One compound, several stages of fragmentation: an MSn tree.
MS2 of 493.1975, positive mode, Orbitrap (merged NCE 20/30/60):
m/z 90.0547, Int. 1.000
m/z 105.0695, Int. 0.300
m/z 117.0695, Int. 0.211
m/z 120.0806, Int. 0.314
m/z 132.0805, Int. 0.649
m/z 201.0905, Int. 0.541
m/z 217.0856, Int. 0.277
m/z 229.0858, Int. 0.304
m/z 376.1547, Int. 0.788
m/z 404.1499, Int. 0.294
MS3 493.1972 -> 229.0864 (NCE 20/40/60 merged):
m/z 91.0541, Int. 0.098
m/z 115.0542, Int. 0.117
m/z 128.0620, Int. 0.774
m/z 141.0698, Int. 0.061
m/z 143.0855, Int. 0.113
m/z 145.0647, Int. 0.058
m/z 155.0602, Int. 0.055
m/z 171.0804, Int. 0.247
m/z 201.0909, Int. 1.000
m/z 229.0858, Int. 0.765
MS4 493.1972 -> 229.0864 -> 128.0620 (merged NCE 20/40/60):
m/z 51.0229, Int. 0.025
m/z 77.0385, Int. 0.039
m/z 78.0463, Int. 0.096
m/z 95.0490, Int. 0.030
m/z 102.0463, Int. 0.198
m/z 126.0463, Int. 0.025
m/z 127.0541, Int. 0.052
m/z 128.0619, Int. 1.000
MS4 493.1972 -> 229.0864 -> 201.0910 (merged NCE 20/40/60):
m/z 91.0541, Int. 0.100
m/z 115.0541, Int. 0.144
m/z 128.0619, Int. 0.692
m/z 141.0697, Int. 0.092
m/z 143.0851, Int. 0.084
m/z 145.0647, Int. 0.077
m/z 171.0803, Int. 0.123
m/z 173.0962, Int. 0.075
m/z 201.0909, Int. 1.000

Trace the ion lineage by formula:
C27H29N2O7+ -(C13H16N2O4)-> C14H13O3+ -(C4H5O3)-> C10H8+
C27H29N2O7+ -(C13H16N2O4)-> C14H13O3+ -(CO)-> C13H13O2+
ADDUCT	[M+H]+
FORMULA	C27H28N2O7
SMILES	Cc1c(OCC(=O)NC(Cc2ccccc2)C(=O)NCCC(=O)O)ccc2c3c(c(=O)oc12)CCC3
NAME	EiM07-17364
